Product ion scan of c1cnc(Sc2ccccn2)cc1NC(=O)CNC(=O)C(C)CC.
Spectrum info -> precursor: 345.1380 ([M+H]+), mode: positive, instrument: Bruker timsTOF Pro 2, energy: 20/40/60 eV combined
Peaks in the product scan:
m/z 78.0339(7%) = C5H4N+,93.0452(3%) = C5H5N2+,94.0533(3%) = C5H6N2+,105.0452(4%) = C6H5N2+,112.0210(2%) = C5H6NS+,170.0707(6%) = C10H8N3+,171.0786(7%),187.0324(3%) = C10H7N2S+,204.0592(47%) = C10H10N3S+,216.0592(34%) = C11H10N3S+,261.0807(30%) = C12H13N4OS+,345.1386(100%) = C17H21N4O2S+.
Ion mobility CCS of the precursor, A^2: 187.3
